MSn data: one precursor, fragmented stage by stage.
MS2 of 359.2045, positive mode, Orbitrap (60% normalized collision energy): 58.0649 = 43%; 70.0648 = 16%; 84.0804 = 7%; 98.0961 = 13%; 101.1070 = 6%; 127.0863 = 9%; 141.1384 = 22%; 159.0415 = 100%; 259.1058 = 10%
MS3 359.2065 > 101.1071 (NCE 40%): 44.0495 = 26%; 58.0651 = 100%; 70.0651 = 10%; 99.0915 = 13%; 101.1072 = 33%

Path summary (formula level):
C17H26F3N4O+ -(C12H13F3N2O)-> C5H13N2+
- Selected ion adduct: [M+H]+
- Proposed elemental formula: C17H25F3N4O
- Structural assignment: C(C(C)NC(=O)NCc1cccc(C(F)(F)F)c1)N1CCN(C)CC1
